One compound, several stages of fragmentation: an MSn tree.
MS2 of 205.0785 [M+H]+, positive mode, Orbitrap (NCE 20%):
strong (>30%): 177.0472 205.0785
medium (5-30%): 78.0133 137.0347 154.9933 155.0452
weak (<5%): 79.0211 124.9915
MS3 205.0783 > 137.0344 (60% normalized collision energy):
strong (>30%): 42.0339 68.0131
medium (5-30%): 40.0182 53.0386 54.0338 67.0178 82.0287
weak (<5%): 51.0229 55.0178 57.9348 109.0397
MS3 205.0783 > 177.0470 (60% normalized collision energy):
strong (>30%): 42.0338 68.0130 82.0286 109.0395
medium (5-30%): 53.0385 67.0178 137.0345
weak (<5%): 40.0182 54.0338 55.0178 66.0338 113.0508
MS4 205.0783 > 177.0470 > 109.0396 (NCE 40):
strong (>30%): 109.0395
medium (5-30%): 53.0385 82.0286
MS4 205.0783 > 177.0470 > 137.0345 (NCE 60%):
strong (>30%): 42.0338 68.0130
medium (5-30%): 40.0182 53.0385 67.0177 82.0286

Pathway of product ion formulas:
C8H11F2N2O2+ -(C2H6F2)-> C6H5N2O2+
C8H11F2N2O2+ -(C2H4)-> C6H7F2N2O2+ -(CH2F2O)-> C5H5N2O+
C8H11F2N2O2+ -(C2H4)-> C6H7F2N2O2+ -(F2H2)-> C6H5N2O2+
- Identify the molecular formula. C8H10F2N2O2
- Canonical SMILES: CCn1nc(C)c(C(=O)O)c1C(F)F
